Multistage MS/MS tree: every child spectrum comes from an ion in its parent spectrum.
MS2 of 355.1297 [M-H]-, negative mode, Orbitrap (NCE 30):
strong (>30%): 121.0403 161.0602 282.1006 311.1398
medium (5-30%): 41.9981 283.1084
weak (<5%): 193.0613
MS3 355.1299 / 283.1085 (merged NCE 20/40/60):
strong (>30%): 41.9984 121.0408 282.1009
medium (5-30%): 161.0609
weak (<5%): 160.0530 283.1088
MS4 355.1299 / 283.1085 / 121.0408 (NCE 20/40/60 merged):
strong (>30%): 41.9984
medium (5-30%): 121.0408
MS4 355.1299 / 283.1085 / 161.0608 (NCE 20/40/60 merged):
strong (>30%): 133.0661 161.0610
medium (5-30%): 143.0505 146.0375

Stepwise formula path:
C19H19N2O5-, minus C3H4O2 gives C16H15N2O3-, minus C10H10O2 gives C6H5N2O-
C19H19N2O5-, minus C3H4O2 gives C16H15N2O3-, minus C6H6N2O gives C10H9O2-
- Molecular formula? C19H20N2O5
- Proposed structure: CCOc1cc2c(cc1CNC(=O)c1cccc(C(=O)O)n1)OC(C)C2
